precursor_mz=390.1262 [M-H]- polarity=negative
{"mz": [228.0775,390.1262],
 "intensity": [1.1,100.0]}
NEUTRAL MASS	391.1332
CANDIDATE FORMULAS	C22H18FN3O3 (+0.7 ppm), C14H19F6N3O3 (+1.1 ppm), C17H19ClFN7O (+2.8 ppm), C13H25Cl2F2N5O2 (-4.8 ppm); 61 CHNOPSFCl formulas within 5 ppm
FORMULA	C22H18FN3O3
PRECURSOR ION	C22H17FN3O3-
SMILES	NC(=O)c1cccc(Oc2ccc(NC(=O)C3CC3c3ccc(F)cc3)cn2)c1
INSTRUMENT	Orbitrap ID-X
COLLISION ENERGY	NCE 20
